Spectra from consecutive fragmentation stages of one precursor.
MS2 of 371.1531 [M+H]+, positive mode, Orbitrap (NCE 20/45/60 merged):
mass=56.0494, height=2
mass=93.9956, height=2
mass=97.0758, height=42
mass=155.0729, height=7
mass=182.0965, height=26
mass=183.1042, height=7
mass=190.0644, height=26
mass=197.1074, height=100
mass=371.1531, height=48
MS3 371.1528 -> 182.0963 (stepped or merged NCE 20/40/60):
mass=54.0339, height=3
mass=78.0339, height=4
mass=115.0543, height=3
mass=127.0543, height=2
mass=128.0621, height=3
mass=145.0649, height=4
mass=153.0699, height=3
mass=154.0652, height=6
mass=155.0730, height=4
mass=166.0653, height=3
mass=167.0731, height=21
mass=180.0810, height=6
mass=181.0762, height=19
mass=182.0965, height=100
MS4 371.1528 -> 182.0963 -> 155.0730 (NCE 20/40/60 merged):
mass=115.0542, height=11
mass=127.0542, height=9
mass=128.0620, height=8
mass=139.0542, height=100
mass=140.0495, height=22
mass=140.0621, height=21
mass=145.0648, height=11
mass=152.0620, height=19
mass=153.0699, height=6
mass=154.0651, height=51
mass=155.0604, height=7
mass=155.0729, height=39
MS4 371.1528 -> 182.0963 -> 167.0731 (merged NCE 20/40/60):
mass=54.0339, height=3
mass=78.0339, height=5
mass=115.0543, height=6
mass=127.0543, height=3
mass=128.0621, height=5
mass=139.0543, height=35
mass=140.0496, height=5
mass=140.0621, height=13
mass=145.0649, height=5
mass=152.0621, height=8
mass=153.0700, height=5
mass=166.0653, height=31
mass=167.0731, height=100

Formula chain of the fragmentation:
C19H23N4O2S+ -(C6H11N3O2S)-> C13H12N+ -(C2H3)-> C11H9N+
C19H23N4O2S+ -(C6H11N3O2S)-> C13H12N+ -(CH3)-> C12H9N+
Q: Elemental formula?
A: C19H22N4O2S
Q: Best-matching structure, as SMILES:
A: Cc1cnn(C)c1S(=O)(=O)N(C)C(C)c1cccc(-c2ccncc2)c1
